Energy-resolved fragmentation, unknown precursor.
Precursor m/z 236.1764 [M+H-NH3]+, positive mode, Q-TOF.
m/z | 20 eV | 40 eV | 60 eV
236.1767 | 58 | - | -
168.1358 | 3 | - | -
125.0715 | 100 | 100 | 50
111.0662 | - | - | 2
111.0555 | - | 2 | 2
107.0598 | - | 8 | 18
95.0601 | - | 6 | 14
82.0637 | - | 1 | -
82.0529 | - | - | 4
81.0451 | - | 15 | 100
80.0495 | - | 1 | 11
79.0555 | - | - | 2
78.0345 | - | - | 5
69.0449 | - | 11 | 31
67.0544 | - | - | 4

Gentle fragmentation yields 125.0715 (C6H9N2O+) as the main ion, while stronger fragmentation makes 81.0451 (C4H5N2+) the main ion.
Base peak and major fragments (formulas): 125.0715 C6H9N2O+, 107.0598 C6H7N2+, 95.0601 C5H7N2+, 81.0451 C4H5N2+, 80.0495 C5H6N+, 69.0449 C3H5N2+. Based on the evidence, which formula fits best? C13H24N4O. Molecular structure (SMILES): NC1CCCCCN(CC(O)Cn2cccn2)C1.
